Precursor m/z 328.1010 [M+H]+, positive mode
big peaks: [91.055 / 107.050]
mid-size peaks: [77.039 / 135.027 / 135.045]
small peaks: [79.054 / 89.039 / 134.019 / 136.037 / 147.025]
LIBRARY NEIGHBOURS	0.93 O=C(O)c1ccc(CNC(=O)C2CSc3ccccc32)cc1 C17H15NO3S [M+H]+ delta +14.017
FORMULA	C18H17NO3S
SMILES	CN(Cc1ccc(C(=O)O)cc1)C(=O)C1CSc2ccccc21
INSTRUMENT	Bruker timsTOF Pro 2
COLLISION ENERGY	60 eV
CCS	176.5
